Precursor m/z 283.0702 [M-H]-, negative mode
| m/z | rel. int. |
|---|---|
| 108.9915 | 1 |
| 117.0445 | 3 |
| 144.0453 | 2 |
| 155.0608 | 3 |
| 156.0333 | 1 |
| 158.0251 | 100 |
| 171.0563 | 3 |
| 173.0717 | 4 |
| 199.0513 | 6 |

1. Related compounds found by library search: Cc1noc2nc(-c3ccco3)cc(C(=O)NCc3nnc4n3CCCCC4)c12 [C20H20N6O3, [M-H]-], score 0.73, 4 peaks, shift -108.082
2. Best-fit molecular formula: C13H11F3N2O2
3. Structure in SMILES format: Cc1coc(-c2cccc(NC(=O)CC(F)(F)F)c2)n1
4. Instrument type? Bruker timsTOF Pro 2
5. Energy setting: 40 eV
6. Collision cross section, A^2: 163.2
